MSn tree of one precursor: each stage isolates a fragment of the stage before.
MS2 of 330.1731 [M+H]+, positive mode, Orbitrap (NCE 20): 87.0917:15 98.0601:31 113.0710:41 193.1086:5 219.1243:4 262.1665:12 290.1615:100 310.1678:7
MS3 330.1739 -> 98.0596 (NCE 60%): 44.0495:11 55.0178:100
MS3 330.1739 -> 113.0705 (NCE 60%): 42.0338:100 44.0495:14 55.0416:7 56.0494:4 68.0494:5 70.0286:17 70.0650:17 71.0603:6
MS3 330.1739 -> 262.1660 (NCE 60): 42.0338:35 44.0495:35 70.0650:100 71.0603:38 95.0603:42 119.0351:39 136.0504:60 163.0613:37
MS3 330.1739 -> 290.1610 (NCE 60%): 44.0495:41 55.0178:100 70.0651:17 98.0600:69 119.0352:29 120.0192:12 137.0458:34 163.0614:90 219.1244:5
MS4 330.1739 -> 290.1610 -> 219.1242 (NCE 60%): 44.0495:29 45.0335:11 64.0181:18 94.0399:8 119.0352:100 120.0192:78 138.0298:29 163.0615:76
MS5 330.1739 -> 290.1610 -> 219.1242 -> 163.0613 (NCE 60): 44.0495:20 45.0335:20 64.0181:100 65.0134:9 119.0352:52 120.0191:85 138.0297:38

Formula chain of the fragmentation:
C14H22F2N5O2+ -(C9H14F2N4O)-> C5H8NO+
C14H22F2N5O2+ -(C9H13F2N3O)-> C5H9N2O+
C14H22F2N5O2+ -(CH2F2O)-> C13H20N5O+
C14H22F2N5O2+ -(F2H2)-> C14H20N5O2+ -(C3H5NO)-> C11H15N4O+ -(C4H8)-> C7H7N4O+
Suggest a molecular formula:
C14H21F2N5O2
Canonical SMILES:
CC(C)Cn1ncc(NC(=O)N2CCNC(=O)C2C)c1C(F)F
